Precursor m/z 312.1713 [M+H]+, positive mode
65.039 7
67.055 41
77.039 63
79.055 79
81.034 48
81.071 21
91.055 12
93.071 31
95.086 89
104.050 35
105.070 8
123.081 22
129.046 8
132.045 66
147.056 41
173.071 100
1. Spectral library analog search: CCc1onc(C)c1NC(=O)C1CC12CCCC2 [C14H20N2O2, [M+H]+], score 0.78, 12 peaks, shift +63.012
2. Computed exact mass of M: 311.1634
3. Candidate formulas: C18H21N3O2 (+2.1 ppm), C10H25N5O4S (+4.2 ppm), C11H18FN9O (+7.0 ppm), C11H26FN5S2 (+8.5 ppm), C12H26ClN3O4 (+9.1 ppm); 26 CHNOPSFCl formulas within 10 ppm
4. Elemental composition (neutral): C18H21N3O2
5. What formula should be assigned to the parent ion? C18H22N3O2+
6. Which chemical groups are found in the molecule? amide; benzene ring
7. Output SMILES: c1(=O)c2ccccc2cnn1CCNC(=O)C1C2CCCCC21
8. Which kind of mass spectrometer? Bruker timsTOF Pro 2
9. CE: 60 eV
10. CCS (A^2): 178.8
